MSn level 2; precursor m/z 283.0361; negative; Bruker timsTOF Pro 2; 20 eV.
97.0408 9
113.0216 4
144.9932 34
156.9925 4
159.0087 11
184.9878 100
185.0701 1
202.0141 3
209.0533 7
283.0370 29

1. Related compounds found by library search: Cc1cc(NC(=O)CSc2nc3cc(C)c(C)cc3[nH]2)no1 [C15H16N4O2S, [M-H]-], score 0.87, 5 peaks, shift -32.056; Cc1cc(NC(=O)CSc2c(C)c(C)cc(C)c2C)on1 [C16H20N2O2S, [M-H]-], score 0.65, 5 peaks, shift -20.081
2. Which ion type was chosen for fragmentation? [M-H]-
3. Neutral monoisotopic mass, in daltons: 284.0431
4. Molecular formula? C12H10F2N2O2S
5. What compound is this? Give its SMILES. Cc1cc(NC(=O)CSc2ccc(F)c(F)c2)on1
